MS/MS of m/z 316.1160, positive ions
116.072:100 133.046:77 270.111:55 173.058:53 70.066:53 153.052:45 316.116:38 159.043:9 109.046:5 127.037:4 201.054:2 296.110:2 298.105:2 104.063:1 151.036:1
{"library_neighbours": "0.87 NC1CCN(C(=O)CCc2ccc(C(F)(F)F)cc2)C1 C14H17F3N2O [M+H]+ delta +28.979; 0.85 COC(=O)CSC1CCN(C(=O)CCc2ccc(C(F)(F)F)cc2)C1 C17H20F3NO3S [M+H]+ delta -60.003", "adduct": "[M+H]+", "formula": "C15H16F3NO3", "precursor_ion": "C15H17F3NO3+", "smiles": "FC(F)(F)c1ccc(CCC(=O)N2CCCC2C(=O)O)cc1", "instrument": "Bruker timsTOF Pro 2", "collision_energy": "20/40/60 eV combined", "ccs": "165.8"}
